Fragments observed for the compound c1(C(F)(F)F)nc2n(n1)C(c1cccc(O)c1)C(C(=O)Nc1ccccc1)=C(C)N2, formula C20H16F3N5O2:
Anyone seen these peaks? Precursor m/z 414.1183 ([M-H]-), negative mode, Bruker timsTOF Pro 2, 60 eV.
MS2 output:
76.0006=43
96.0068=29
103.0113=113
143.0510=97
150.0160=109
151.0236=999
175.0246=30
201.0398=62
254.0604=35
319.0448=23
321.0633=26
CCS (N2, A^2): 195.1
